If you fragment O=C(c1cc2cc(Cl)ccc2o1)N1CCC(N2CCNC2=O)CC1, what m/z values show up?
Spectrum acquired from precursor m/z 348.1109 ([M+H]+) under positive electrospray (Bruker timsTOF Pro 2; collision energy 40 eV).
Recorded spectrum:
[178.9901, 100][C9H4ClO2+] [262.0630, 6][C14H13ClNO2+] [87.0555, 5][C3H7N2O+] [125.0711, 5][C6H9N2O+] [123.0000, 4][C7H4Cl+] [208.0166, 4][C10H7ClNO2+] [110.0606, 2][C6H8NO+]
Ion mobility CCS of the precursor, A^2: 179.9
